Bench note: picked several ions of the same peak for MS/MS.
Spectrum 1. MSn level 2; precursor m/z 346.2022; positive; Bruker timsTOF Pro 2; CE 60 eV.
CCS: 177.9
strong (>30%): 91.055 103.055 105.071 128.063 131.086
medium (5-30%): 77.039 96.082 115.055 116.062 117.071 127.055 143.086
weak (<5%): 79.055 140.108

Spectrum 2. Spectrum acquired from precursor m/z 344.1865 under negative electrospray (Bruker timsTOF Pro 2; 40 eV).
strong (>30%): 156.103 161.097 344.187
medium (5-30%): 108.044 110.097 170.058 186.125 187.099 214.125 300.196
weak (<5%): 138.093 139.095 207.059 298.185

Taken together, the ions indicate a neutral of 345.1949 from 346.2022 as [M+H]+; 345.1938 from 344.1865 as [M-H]-.
Determine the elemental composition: C20H27NO4
What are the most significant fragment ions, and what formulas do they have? from the [M+H]+ precursor, 131.086 C10H11+, 128.063 C10H8+, 105.071 C8H9+, 103.055 C8H7+, 91.055 C7H7+
Connectivity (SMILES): O=C(O)CCC1CCCN(C(=O)C2(c3ccccc3)CCOCC2)C1
